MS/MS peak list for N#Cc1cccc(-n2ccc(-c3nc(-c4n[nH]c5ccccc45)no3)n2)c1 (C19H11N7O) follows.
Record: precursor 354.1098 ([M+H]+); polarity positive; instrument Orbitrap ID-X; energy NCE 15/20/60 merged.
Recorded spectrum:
114.0336 <7>
130.0397 <3>
141.0445 <18> [C9H5N2+]
159.0551 <15>
167.0478 <4> [C10H5N3+]
168.0555 <3> [C10H6N3+]
169.0508 <6> [C9H5N4+]
196.0506 <9> [C11H6N3O+]
214.0611 <100>
354.1098 <6> [C19H12N7O+]
